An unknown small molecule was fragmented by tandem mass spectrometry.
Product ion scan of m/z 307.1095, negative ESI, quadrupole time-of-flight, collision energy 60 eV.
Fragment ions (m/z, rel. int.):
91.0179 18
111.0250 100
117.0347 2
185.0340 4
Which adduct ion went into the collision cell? [M-H]-. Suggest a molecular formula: C15H17FN2O4. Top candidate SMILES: CCCN(C(=O)c1c(O)cccc1F)C1CC(=O)N(C)C1=O.
